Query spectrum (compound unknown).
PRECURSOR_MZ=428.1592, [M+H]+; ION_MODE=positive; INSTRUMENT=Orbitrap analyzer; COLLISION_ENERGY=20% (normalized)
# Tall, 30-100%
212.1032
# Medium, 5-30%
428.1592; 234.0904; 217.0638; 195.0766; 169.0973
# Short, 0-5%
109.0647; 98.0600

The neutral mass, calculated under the [M+H]+ assumption, is 428.1592 - 1.0073 = 427.1519 Da.
Formula: C20H21F4N3O3, 0.0 ppm, RDBE 10 (one of 89 candidates at 5 ppm).
Assign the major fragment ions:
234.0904 C11H12F4N+, loss of C9H10N2O3
217.0638 C11H9F4+, loss of C9H13N3O3
212.1032 C9H14N3O3+, loss of C11H8F4
195.0766 C9H11N2O3+, loss of C11H11F4N
169.0973 C8H13N2O2+, loss of C12H9F4NO
Substructure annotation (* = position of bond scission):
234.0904 *NCC1(c2cc(F)cc(C(F)(F)F)c2)CC1
217.0638 *CC1(c2cc(F)cc(C(F)(F)F)c2)CC1
212.1032 *NC(=O)Nc1cc(C2CCOCC2)on1
195.0766 *C(=O)Nc1cc(C2CCOCC2)on1
On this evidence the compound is 3-({1-[3-fluoro-5-(trifluoromethyl)phenyl]cyclopropyl}methyl)-1-[5-(oxan-4-yl)-1,2-oxazol-3-yl]urea (C20H21F4N3O3), SMILES O=C(NCC1(c2cc(F)cc(C(F)(F)F)c2)CC1)Nc1cc(C2CCOCC2)on1.
